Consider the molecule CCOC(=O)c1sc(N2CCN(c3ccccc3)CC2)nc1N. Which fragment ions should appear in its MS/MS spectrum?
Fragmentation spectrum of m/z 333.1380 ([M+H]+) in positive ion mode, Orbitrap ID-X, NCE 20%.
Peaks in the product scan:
intense [> 30 %]: [287.0964 [C14H15N4OS+], 333.1381 [C16H21N4O2S+]]
moderate [5–30 %]: [261.1170 [C13H17N4S+]]
faint [≤ 5 %]: [214.0646 [C8H12N3O2S+]]
